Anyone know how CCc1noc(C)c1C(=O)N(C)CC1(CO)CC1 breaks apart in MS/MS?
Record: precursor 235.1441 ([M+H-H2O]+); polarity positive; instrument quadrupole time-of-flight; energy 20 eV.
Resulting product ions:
68.014, 64
96.045, 307
98.097, 34
138.056, 1000
235.145, 744
